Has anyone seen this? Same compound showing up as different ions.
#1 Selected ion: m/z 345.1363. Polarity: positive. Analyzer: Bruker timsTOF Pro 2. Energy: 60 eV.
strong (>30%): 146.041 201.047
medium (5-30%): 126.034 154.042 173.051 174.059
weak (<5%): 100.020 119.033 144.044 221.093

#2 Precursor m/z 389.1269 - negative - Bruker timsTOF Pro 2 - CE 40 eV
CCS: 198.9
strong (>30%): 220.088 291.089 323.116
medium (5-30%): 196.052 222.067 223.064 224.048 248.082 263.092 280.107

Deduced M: 344.1290 from 345.1363 as [M+H]+, 344.1287 from 389.1269 as [M+HCOO]-.
{"formula": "C17H17FN4O3", "fragments": "from the [M+HCOO]- precursor, 291.089 C16H11N4O2-; 248.082 C15H10N3O-; 222.067 C13H8N3O-; 220.088 C14H10N3-; 196.052 C11H6N3O-", "smiles": "COC1CC(C(N)=O)N(C(=O)c2ccc(-c3cncnc3)cc2F)C1"}
